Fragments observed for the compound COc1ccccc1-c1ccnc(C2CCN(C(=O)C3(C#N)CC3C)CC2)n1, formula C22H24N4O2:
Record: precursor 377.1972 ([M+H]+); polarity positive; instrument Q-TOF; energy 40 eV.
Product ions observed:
253.1338 100 C16H17N2O+
268.1448 52 C16H18N3O+
213.1024 41 C13H13N2O+
377.1977 39 C22H25N4O2+
238.1102 35 C15H14N2O+
239.1172 22 C15H15N2O+
270.1602 18 C16H20N3O+
296.1401 17 C17H18N3O2+
237.1026 17 C15H13N2O+
241.1325 17 C15H17N2O+
225.1023 16 C14H13N2O+
227.1179 11 C14H15N2O+
CCS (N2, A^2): 189.1
